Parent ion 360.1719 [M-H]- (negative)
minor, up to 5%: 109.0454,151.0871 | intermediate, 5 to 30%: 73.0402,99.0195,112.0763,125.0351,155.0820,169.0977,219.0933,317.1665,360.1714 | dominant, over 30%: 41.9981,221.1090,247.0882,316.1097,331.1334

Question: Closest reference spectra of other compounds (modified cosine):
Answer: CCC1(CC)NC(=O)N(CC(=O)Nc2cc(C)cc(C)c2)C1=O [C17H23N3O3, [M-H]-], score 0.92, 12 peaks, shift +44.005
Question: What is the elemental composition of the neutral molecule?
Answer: C19H24FN3O3
Question: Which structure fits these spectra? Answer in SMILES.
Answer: C(C(=O)NC1CCCc2ccc(F)cc21)N1C(=O)NC(CC)(CC)C1=O
Question: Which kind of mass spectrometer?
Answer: Orbitrap ID-X
Question: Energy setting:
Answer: NCE 45%
